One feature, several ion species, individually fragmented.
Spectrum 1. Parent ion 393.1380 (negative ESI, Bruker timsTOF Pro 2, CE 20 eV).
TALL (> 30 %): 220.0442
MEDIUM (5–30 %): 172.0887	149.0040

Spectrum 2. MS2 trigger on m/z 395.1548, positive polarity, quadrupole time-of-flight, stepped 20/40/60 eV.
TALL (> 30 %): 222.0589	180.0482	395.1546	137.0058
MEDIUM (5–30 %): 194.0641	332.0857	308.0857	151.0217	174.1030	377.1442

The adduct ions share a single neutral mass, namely 394.1453 from 393.1380 as [M-H]-, 394.1475 from 395.1548 as [M+H]+.
- Which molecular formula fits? C21H22N4O2S
- MS2 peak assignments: from the [M+H]+ precursor, 332.0857 C19H14N3OS+, 222.0589 C11H12NO2S+, 194.0641 C10H12NOS+, 180.0482 C9H10NOS+, 137.0058 C7H5OS+
- Putative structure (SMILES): Cc1cn(-c2ccccc2)nc1NC(=O)c1ccccc1SCC(=O)N(C)C
